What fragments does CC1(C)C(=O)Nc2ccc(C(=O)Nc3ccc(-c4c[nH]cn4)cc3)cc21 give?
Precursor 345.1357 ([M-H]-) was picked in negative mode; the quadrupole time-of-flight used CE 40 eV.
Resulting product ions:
141.045 6 C9H5N2-
145.053 52
157.064 12 C11H9O-
158.072 37 C9H8N3-
159.070 15
160.077 79 C10H10NO-
184.052 100 C10H6N3O-
286.097 2 C18H12N3O-
287.107 6
301.110 3 C18H13N4O-
302.130 2 C19H16N3O-
329.105 32 C19H13N4O2-
330.112 61 C19H14N4O2-
345.137 74 C20H17N4O2-
CCS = 196.6
